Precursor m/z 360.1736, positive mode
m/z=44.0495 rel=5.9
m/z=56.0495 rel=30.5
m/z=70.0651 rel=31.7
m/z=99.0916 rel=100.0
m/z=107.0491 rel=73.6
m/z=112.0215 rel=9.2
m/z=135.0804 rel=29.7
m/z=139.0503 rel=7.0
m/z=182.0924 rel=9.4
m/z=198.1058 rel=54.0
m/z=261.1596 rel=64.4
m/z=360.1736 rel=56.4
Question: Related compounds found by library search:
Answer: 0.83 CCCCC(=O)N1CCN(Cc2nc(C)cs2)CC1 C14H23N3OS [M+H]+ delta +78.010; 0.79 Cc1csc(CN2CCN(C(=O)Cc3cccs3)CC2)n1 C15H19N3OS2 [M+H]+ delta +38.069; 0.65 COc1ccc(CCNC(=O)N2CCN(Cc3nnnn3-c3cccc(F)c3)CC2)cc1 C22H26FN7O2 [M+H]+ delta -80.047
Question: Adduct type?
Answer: [M+H]+
Question: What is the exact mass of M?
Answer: 359.1667
Question: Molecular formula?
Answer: C19H25N3O2S
Question: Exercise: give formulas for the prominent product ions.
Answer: 261.1596 C15H21N2O2+; 107.0491 C7H7O+; 99.0916 C5H11N2+
Question: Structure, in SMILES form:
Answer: C1CN(C(=O)Cc2ccc(OCC)cc2)CCN1Cc1nc(C)cs1
Question: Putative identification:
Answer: 2-(4-ethoxyphenyl)-1-(4-((4-methylthiazol-2-yl)methyl)piperazin-1-yl)ethanone
Question: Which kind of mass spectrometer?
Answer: Orbitrap ID-X, MSn scans merged into one pseudo-MS2
Question: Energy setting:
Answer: NCE 20/30/40/60 merged
